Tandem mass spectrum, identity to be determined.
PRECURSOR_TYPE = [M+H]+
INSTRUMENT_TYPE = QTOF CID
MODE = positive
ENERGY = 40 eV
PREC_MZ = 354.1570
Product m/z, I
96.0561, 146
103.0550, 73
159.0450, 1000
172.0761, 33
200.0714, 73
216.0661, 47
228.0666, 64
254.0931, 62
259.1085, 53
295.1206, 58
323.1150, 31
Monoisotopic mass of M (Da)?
353.1488
Which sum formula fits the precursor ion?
C18H20N5O3+
Can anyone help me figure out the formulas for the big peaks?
228.0666 C13H10NO3+, 200.0714 C12H10NO2+, 159.0450 C10H7O2+, 103.0550 C8H7+, 96.0561 C4H6N3+
What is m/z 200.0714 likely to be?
C12H10NO2+
m/z 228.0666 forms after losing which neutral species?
C5H10N4
Give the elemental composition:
C18H19N5O3
Elucidated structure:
CNC(=O)C1Cn2c(C)nnc2CN1C(=O)c1cc2cc(C)ccc2o1
State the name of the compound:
N,3-dimethyl-7-(5-methyl-1-benzofuran-2-carbonyl)-5H,6H,7H,8H-[1,2,4]triazolo[4,3-a]pyrazine-6-carboxamide
